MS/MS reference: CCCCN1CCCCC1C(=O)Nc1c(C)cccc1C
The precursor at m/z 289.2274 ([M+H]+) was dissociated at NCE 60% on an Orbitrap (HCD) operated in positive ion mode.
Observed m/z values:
56.0493 54
57.0695 51
70.0648 40
84.0803 373
98.0959 289
140.1429 999
